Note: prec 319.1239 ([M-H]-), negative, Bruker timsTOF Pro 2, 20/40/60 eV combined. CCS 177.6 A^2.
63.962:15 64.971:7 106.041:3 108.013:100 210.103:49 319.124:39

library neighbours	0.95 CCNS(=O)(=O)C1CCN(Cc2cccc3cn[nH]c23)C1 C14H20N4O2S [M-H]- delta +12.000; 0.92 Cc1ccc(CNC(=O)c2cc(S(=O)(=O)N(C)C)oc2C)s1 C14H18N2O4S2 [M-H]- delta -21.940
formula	C15H20N4O2S
smiles	Cc1cncnc1NCc1ccc(CS(=O)(=O)N(C)C)cc1
